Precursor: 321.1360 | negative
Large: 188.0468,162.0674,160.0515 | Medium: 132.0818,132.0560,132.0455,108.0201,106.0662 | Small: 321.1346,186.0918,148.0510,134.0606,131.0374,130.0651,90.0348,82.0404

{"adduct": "[M-H]-", "formula": "C18H18N4O2", "fragments": "188.0468 C9H6N3O2-; 162.0674 C8H8N3O-; 160.0515 C8H6N3O-; 132.0818 C9H10N-; 132.0560 C7H6N3-; 132.0455 C8H6NO-; 106.0662 C7H8N-; 90.0348 C6H4N-", "rdbe": "12", "smiles": "Cc1[nH]c2ccnn2c(=O)c1CC(=O)Nc1ccc2c(c1)CCC2", "name": "N-(2,3-dihydro-1H-inden-5-yl)-2-{5-methyl-7-oxo-4H,7H-pyrazolo[1,5-a]pyrimidin-6-yl}acetamide", "instrument": "Bruker timsTOF Pro 2", "collision_energy": "40 eV", "ccs": "183.1"}
